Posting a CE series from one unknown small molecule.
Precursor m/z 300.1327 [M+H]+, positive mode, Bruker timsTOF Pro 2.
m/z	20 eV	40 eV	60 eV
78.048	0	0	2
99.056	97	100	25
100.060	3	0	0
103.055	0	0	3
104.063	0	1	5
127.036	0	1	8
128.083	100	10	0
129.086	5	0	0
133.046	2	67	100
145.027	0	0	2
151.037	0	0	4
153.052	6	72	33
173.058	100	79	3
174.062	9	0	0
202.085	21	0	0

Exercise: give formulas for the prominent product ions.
202.085 C10H11F3N+; 173.058 C9H8F3+; 128.083 C5H10N3O+; 99.056 C4H7N2O+
What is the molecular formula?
C14H16F3N3O
Best-matching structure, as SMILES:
CCc1nnc(CNC(C)c2ccc(C(F)(F)F)cc2)o1
